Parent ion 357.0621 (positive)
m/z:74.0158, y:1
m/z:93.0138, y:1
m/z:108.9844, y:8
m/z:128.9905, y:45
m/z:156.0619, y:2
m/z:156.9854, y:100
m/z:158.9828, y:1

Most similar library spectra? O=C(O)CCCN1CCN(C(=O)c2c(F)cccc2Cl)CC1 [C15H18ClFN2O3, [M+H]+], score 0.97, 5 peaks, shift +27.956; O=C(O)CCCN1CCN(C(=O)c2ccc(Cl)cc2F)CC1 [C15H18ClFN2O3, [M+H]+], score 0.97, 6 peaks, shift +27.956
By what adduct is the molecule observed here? [M+H]+
Which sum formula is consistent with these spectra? C16H12ClF3N2O2
Substructure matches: amide; benzene ring; aryl fluoride; aryl chloride
Please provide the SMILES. CNC(=O)C(NC(=O)c1ccc(Cl)cc1F)c1ccc(F)c(F)c1
Which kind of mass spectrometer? Bruker timsTOF Pro 2
Collision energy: 60 eV
